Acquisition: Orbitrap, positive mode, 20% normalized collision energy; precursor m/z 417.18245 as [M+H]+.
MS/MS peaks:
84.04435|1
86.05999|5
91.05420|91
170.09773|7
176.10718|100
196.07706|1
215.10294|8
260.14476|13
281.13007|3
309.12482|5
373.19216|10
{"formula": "C22H25FN2O5", "smiles": "CN(CCOc1ccccc1F)C(=O)C1CC(O)CN1C(=O)OCc1ccccc1"}
